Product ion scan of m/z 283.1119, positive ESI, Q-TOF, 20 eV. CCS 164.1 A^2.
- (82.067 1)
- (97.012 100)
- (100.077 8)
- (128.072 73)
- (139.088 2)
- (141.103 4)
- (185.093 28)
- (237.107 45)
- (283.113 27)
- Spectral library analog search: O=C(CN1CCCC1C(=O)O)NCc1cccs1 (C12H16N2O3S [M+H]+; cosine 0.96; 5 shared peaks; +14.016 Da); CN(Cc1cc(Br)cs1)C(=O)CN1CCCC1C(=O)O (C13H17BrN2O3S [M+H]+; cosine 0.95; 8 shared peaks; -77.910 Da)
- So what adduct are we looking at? [M+H]+
- Which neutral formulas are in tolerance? C13H18N2O3S (+2.9 ppm), C9H17F2N4O2P (-3.9 ppm), C10H17ClF2N4O (-4.5 ppm), C11H20FO5P (+4.9 ppm), C8H19ClN6OS (+5.9 ppm); 31 CHNOPSFCl formulas within 10 ppm
- Deduce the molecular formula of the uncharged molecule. C13H18N2O3S
- What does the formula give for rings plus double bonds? 6
- Suggested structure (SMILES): CN(Cc1cccs1)C(=O)CN1CCCC1C(=O)O
